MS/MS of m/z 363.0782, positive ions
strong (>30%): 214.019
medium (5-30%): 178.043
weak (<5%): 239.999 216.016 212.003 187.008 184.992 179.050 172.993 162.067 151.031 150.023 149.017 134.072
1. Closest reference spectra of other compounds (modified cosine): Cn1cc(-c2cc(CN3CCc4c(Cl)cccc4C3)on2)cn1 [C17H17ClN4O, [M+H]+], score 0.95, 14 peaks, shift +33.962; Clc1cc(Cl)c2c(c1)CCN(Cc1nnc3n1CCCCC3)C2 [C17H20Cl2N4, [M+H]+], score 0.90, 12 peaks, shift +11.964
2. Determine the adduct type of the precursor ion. [M+H]+
3. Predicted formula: C17H16Cl2N4O
4. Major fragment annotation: 214.019 C10H10Cl2N+, 187.008 C9H9Cl2+, 184.992 C9H7Cl2+, 178.043 C10H9ClN+, 162.067 C8H8N3O+
5. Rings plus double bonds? 11
6. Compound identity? 6,8-dichloro-2-{[3-(1-methyl-1H-pyrazol-4-yl)-1,2-oxazol-5-yl]methyl}-1,2,3,4-tetrahydroisoquinoline
7. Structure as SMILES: Cn1cc(-c2cc(CN3CCc4cc(Cl)cc(Cl)c4C3)on2)cn1
8. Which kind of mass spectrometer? Bruker timsTOF Pro 2
9. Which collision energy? 40 eV
10. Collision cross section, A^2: 190.9
